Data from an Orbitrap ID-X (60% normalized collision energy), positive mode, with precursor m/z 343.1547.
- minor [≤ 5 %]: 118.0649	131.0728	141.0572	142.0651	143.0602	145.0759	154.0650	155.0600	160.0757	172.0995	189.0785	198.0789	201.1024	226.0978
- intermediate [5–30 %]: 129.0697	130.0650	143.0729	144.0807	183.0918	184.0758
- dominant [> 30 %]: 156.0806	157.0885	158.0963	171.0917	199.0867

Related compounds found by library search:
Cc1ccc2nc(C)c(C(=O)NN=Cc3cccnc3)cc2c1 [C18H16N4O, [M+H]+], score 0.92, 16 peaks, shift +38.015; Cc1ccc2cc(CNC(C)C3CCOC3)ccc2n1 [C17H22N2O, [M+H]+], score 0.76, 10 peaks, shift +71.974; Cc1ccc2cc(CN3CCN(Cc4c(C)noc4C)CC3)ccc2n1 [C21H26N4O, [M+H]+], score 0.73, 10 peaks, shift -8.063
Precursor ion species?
[M+H]+
Give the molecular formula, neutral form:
C21H18N4O
Peak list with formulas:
199.0867 C12H11N2O+, 171.0917 C11H11N2+, 158.0963 C11H12N+, 157.0885 C11H11N+, 156.0806 C11H10N+
Any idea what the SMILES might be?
Cc1ccc2nc(C)c(C(=O)NN=Cc3c[nH]c4ccccc34)cc2c1
